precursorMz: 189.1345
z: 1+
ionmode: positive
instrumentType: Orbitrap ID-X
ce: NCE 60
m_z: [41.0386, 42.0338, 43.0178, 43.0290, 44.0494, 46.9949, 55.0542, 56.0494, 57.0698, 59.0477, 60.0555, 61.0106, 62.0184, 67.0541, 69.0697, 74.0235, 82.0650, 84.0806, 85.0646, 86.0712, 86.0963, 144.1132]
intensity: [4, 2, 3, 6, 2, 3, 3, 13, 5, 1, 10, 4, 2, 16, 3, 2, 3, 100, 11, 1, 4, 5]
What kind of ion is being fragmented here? [M+H]+
MolecularFormula: C7H16N4O2
What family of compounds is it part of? Organic acids and derivatives > Carboxylic acids and derivatives > Amino acids, peptides, and analogues
Enter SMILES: NC(N)=NCCCCC(N)C(=O)O
Which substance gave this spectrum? L-Homoarginine
